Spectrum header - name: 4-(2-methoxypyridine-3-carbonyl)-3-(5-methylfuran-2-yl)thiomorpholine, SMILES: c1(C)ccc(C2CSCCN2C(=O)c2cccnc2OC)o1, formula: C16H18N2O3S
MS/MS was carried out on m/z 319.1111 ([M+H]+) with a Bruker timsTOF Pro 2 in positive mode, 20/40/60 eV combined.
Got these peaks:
75.0272 6
78.0345 17
80.0502 5
107.0498 16
108.0448 6
111.0268 9
122.0243 16
135.0556 11
136.0397 100
139.0220 8
165.0662 5
167.0532 4
179.0824 15
198.0955 14
211.0544 38
319.1120 12
Ion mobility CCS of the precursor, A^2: 170.6
